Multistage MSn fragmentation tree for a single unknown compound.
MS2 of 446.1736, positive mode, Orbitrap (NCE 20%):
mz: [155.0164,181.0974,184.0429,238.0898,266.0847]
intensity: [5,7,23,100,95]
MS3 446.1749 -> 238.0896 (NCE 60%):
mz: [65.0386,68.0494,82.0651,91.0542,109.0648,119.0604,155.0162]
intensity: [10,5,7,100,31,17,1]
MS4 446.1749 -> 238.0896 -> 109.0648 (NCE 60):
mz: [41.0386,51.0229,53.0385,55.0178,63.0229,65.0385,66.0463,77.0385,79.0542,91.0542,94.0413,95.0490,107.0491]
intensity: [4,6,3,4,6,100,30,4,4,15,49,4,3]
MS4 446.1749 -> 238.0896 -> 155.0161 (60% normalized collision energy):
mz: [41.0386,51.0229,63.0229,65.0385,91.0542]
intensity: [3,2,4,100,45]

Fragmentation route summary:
C22H28N3O5S+ -(C10H12N2O3)-> C12H16NO2S+ -(C5H9N)-> C7H7O2S+
adduct: [M+H]+
formula: C22H27N3O5S
smiles: CCOC(=O)Nc1ccc(NC(=O)C2CCN(S(=O)(=O)c3ccc(C)cc3)CC2)cc1
